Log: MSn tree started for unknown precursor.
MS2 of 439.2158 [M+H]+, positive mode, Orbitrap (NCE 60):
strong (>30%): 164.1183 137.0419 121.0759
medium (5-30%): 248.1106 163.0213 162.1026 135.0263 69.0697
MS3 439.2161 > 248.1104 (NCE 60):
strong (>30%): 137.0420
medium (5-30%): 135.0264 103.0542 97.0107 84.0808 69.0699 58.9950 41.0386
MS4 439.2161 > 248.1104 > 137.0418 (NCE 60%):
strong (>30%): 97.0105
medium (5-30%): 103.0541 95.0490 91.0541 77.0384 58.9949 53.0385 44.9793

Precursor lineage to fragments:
C24H31N4O2S+ -(C10H13N3O)-> C14H18NOS+ -(C6H9NO)-> C8H9S+
Question: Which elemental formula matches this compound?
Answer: C24H30N4O2S
Question: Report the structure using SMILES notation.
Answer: O=C(c1cc2c(s1)CCC(C(=O)N1CCN(c3ccccn3)CC1)C2)N1CCCCC1
Question: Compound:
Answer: 1-[2-(PIPERIDINE-1-CARBONYL)-4,5,6,7-TETRAHYDRO-1-BENZOTHIOPHENE-5-CARBONYL]-4-(PYRIDIN-2-YL)PIPERAZINE
